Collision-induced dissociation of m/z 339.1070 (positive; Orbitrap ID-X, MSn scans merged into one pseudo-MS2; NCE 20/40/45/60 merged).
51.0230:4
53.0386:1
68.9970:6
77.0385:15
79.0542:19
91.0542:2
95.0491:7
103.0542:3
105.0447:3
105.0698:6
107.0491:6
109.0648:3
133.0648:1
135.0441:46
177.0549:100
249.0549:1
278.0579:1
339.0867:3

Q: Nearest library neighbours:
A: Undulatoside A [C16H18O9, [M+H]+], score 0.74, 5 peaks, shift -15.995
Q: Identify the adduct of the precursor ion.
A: [M+H]+
Q: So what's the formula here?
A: C16H18O8
Q: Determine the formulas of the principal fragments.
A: 177.0549 C10H9O3+; 135.0441 C8H7O2+; 77.0385 C6H5+; 68.9970 C3HO2+; 51.0230 C4H3+
Q: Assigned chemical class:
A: Coumarins and derivatives / Coumarin glycosides
Q: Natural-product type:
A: Shikimates and Phenylpropanoids; Coumarins
Q: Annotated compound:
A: Gerberinside
Q: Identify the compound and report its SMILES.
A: Cc1cccc2oc(=O)cc(OC3OC(CO)C(O)C(O)C3O)c12
Q: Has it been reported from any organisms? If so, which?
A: Ethulia conyzoides, Gerbera jamesonii, Gerbera delavayi and others
